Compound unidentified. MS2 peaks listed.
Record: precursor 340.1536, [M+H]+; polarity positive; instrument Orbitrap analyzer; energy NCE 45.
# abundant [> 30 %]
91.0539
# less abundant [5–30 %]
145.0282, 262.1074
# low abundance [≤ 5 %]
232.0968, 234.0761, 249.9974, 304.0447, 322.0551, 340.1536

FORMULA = C20H21NO4
SMILES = CCOC(=O)COc1cccc2c1CCN(Cc1ccccc1)C2=O
